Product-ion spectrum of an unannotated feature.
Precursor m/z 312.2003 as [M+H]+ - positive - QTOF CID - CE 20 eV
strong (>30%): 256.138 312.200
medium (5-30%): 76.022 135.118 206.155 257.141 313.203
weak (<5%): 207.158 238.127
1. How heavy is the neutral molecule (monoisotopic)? 311.1919
2. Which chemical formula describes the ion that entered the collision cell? C17H30NO2S+
3. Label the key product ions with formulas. 256.138 C13H22NO2S+; 206.155 C13H20NO+; 135.118 C10H15+; 76.022 C2H6NS+
4. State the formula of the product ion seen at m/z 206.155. C13H20NO+
5. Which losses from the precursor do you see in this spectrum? C4H8 (butene) to 256.138
6. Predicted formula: C17H29NO2S
7. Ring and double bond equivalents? 4
8. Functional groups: amide
9. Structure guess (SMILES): CC(C)(C)S(=O)CCNC(=O)C12CC3CC(CC(C3)C1)C2
